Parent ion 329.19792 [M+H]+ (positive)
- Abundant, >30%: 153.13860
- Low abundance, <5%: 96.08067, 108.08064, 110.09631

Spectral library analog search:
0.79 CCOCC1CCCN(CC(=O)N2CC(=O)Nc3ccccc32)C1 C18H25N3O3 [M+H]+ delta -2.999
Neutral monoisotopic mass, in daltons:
328.1899
Formula:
C18H24N4O2
MS2 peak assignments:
153.13860 C9H17N2+
Loss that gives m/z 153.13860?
C9H8N2O2
Translate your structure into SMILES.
COc1ccc(-c2noc(C(C)N3CCC4(CCNC4)C3)n2)cc1
Identify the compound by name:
2-{1-[3-(4-methoxyphenyl)-1,2,4-oxadiazol-5-yl]ethyl}-2,7-diazaspiro[4.4]nonane
Instrument:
Orbitrap ID-X
Collision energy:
NCE 20
